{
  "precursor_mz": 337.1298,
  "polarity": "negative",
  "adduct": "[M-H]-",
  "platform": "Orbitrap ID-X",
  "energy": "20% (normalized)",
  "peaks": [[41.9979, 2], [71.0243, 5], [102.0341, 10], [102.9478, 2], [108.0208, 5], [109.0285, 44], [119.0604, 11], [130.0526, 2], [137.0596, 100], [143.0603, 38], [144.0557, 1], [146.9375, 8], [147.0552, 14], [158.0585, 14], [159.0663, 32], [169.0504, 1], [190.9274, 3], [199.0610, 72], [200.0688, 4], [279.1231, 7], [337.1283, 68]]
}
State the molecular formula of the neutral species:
C18H18N4O3
Assign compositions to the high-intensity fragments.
199.0610 C10H7N4O-, 143.0603 C9H7N2-, 109.0285 C6H5O2-
Predicted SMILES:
CCOc1ccccc1OCC(=O)NN=C1N=C(N)c2ccccc21
